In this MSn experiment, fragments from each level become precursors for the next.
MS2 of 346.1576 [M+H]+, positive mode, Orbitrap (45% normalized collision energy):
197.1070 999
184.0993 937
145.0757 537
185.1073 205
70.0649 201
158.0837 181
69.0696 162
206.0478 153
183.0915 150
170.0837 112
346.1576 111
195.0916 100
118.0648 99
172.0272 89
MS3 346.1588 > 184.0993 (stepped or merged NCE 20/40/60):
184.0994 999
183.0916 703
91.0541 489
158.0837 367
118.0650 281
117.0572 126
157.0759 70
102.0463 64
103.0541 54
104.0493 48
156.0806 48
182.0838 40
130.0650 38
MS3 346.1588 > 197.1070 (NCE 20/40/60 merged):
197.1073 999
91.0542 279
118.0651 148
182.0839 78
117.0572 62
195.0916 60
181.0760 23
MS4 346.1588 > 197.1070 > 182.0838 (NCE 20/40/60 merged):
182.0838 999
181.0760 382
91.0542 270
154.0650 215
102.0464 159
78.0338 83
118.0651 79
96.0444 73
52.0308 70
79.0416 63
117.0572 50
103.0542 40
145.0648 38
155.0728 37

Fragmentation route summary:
C18H24N3O2S+ -(C6H12NO2S)-> C12H12N2+
C18H24N3O2S+ -(C5H11NO2S)-> C13H13N2+ -(CH3)-> C12H10N2+
Formula	C18H23N3O2S
Smiles	O=S(=O)(CCC1CC1)N1CCCC1c1ncc(-c2ccccc2)[nH]1
